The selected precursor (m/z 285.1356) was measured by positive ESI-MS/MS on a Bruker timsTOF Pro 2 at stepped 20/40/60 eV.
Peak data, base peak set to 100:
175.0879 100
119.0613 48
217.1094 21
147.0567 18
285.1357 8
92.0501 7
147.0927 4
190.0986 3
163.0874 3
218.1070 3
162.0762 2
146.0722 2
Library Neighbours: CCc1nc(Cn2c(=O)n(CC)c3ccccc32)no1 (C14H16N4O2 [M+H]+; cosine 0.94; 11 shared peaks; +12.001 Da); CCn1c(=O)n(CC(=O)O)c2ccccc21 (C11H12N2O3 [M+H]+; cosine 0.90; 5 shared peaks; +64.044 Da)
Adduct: [M+H]+
Neutral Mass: 284.1273
Formula: C15H16N4O2
Smiles: CCn1c(=O)n(Cc2noc(C3CC3)n2)c2ccccc21
